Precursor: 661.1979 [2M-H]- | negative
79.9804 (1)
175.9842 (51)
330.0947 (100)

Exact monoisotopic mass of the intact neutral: 331.1024
Elemental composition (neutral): C13H21N3O3S2
Assigned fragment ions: 330.0947 C13H20N3O3S2-; 175.9842 C5H6NO2S2-
Structure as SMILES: Cc1sc(C(=O)N2CCCC(C)C2CN)cc1S(N)(=O)=O
Which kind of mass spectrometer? Bruker timsTOF Pro 2
CE: 20/40/60 eV combined
Collision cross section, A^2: 247.0
